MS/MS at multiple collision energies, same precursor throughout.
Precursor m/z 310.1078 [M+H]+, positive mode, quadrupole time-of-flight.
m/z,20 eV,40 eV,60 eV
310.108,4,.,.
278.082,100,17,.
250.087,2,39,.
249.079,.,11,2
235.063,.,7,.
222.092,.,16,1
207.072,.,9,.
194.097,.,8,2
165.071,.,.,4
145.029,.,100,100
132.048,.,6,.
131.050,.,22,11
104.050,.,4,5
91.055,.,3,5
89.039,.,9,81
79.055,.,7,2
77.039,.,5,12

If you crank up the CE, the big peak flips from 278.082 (C17H12NO3+) to 145.029 (C9H5O2+).
Main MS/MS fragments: 278.082 C17H12NO3+; 250.087 C16H12NO2+; 249.079 C16H11NO2+; 222.092 C15H12NO+; 145.029 C9H5O2+; 131.050 C9H7O+; 89.039 C7H5+; 77.039 C6H5+. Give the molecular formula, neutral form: C18H15NO4. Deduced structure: COC(=O)c1ccc(C)c(NC(=O)c2cc3ccccc3o2)c1.
